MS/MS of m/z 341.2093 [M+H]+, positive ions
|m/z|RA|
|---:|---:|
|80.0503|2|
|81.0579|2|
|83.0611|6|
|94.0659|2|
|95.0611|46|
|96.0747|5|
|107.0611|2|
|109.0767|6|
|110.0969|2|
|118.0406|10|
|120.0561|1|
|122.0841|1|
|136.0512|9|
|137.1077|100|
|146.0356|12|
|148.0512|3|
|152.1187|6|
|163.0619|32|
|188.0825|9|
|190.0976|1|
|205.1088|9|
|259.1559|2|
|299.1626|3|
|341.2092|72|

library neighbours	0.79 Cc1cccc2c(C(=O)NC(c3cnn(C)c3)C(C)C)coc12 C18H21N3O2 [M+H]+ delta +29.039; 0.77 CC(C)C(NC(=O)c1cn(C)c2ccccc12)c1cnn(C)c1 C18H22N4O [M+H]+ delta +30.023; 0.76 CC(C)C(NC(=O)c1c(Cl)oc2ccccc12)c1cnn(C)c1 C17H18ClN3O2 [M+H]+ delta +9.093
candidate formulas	C18H24N6O (+2.5 ppm), C13H24F4N6 (+6.4 ppm), C17H31F3OS (-8.1 ppm); 33 CHNOPSFCl formulas within 10 ppm
formula	C18H24N6O
fragments	163.0619 C7H7N4O+; 137.1077 C8H13N2+; 95.0611 C5H7N2+
groups	amide, pyridine, pyrazole
smiles	n1cc2cc(C(=O)NC(c3cnn(C)c3)C(C)C)cnc2n1C(C)C
instrument	Bruker timsTOF Pro 2
collision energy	20/40/60 eV combined
ccs	199.1
